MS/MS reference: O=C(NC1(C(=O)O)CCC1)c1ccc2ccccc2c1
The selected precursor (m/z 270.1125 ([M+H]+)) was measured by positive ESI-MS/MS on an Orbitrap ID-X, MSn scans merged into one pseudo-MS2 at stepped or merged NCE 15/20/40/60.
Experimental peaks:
**+++ >30%** 127.0541	145.0647	155.0491
**++ 5-30%** 51.0229	77.0385	95.0491	126.0463
